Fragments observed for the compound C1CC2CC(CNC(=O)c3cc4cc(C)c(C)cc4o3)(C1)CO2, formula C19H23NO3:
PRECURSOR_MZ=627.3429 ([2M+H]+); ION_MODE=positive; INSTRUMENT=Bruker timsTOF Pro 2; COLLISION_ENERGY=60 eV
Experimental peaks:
strong (>30%): 107.086 173.061
medium (5-30%): 79.054 190.088 202.085 296.165 314.175
CCS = 267.7
